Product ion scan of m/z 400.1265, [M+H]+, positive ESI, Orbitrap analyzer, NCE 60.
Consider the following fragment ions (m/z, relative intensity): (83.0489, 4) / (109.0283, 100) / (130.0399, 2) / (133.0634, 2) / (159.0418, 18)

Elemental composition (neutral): C21H16F3N3O2. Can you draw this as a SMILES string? Cc1occc1C(=O)Nc1nn(Cc2ccc(C(F)(F)F)cc2)c2ccccc12. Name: NP-G2-044.
